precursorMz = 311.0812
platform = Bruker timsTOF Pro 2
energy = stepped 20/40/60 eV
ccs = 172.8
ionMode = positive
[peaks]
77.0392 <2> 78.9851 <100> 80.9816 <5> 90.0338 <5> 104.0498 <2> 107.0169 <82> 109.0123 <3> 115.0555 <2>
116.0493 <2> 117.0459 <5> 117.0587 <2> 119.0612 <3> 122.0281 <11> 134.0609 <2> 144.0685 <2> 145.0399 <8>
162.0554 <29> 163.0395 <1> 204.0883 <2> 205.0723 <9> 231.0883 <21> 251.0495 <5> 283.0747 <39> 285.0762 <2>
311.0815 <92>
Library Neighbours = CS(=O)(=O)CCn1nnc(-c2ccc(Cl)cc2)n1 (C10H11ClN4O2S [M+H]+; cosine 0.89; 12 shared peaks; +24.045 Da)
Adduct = [M+H]+
Formula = C12H14N4O4S
Fragments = 231.0883 C11H11N4O2+; 205.0723 C9H9N4O2+; 107.0169 C3H7O2S+; 78.9851 CH3O2S+
Smiles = n1(CCS(C)(=O)=O)nnc(-c2ccc(C(=O)OC)cc2)n1
